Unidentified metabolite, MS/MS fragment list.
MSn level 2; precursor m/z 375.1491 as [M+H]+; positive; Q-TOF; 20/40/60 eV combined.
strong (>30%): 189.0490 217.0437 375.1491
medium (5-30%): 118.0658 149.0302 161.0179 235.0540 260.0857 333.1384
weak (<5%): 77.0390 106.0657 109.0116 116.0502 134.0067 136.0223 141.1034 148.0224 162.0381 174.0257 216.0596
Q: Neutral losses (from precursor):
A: C2H2O (ketene) to 333.1384
Q: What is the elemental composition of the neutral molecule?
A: C18H22N4O3S
Q: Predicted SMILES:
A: CC(=O)NCC1CN(C(=O)c2csc(N(C)c3ccccc3)n2)CCO1
